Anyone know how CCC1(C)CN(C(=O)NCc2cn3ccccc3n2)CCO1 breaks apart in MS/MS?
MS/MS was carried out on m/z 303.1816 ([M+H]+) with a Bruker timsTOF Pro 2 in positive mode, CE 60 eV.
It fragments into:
mzs = [131.0608, 105.0451, 78.0338, 70.0285]
intensities = [100, 56, 13, 3]
ion = ["C8H7N2+", "C6H5N2+", "C5H4N+", "C3H4NO+"]
